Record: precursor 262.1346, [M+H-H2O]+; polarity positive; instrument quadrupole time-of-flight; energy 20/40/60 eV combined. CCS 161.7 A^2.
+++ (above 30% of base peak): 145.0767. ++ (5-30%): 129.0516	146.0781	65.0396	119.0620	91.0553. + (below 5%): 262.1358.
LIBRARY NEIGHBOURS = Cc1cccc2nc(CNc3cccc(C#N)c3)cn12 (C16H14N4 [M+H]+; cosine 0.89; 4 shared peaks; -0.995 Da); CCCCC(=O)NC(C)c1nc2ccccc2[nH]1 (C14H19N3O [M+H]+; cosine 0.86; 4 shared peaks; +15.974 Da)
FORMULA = C17H17N3O
FRAGMENTS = 145.0767 C9H9N2+, 119.0620 C7H7N2+, 91.0553 C7H7+
SMILES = Cc1cccc(C(=O)NCCc2nc3ccccc3[nH]2)c1
